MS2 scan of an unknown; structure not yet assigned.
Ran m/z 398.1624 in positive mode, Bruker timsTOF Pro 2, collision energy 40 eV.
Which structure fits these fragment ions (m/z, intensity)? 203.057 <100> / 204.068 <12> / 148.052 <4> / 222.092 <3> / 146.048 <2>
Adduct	[M+H]+
Formula	C23H19N5O2
Smiles	Cc1c(C(=O)N2CC(c3ccccc3)c3ccccc32)cnn1-c1ccc(=O)[nH]n1
